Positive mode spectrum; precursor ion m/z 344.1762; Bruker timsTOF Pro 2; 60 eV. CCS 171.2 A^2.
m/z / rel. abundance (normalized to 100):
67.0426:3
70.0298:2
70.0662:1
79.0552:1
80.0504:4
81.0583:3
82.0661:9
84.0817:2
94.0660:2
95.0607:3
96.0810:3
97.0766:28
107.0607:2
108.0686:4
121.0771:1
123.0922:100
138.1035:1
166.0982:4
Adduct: [M+H]+
Formula: C14H25N5O3S
Smiles: Cc1c(C(C)NC(=O)NC2CCN(S(C)(=O)=O)CC2)cnn1C
